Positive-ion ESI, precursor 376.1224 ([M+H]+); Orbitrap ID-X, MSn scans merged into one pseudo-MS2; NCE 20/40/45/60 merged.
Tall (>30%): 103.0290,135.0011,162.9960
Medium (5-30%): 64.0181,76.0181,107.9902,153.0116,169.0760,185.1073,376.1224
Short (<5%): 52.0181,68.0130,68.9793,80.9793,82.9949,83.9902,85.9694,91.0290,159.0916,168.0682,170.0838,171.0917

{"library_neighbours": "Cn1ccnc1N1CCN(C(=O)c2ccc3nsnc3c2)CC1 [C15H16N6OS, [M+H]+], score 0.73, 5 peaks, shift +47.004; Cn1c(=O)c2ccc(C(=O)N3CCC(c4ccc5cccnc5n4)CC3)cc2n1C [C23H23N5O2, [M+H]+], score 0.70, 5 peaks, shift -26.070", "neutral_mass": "375.1154", "formula": "C20H17N5OS", "fragments": "185.1073 C12H13N2+; 169.0760 C11H9N2+; 162.9960 C7H3N2OS+; 135.0011 C6H3N2S+; 64.0181 C4H2N+", "groups": "amide, benzene ring, imidazole", "smiles": "O=C(c1ccc2nsnc2c1)N1CC(n2c(C3CC3)nc3ccccc32)C1"}
